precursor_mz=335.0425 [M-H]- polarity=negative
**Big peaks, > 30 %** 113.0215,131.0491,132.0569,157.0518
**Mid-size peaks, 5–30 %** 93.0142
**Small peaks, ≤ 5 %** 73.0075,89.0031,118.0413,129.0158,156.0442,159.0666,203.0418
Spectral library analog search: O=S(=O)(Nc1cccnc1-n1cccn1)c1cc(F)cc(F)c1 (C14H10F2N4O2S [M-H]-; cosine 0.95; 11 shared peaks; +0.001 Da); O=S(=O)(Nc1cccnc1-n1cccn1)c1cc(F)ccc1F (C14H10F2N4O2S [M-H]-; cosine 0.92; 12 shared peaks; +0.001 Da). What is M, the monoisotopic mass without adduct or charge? 336.0493. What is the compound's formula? C14H10F2N4O2S. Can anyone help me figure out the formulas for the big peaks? 157.0518 C8H5N4-, 113.0215 C6H3F2-, 93.0142 C6H2F-, 73.0075 C6H-. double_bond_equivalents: 11. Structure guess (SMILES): c1cncc(NS(=O)(=O)c2ccc(F)c(F)c2)c1-n1cccn1. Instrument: Bruker timsTOF Pro 2. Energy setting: 60 eV. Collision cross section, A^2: 165.7.
